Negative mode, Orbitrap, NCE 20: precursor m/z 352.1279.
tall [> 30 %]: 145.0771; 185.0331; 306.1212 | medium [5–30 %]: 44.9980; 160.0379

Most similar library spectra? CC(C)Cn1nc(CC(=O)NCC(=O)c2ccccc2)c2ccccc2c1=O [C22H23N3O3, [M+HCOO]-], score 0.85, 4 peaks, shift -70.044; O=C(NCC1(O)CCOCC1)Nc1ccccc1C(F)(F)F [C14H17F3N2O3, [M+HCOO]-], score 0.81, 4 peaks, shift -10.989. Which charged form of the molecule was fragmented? [M+HCOO]-. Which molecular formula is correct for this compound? C16H16F3N3. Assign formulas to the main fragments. 306.1212 C16H15F3N3-, 185.0331 C8H4F3N2-, 145.0771 C9H9N2-. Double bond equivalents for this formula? 9. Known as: 1A-116. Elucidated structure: Cc1cc(C)cc(NC(N)=Nc2ccccc2C(F)(F)F)c1.
